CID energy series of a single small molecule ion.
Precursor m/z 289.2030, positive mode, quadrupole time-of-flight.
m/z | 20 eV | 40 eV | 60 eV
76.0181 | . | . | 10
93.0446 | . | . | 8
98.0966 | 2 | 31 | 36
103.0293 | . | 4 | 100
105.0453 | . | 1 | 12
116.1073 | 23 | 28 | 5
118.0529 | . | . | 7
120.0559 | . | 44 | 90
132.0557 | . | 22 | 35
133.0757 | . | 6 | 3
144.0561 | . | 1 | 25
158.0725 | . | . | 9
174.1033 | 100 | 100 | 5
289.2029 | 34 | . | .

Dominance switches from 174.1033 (C10H12N3+) to 103.0293 (C6H3N2+) across the collision energy range.
What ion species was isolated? [M+H]+
Label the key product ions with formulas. 174.1033 C10H12N3+, 132.0557 C7H6N3+, 120.0559 C6H6N3+, 116.1073 C6H14NO+, 105.0453 C6H5N2+, 103.0293 C6H3N2+, 98.0966 C6H12N+, 76.0181 C5H2N+
What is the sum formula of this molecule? C16H24N4O
Which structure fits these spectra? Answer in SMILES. CC1CN(C(C)(C)CNc2ccc(C#N)cn2)CC(C)O1
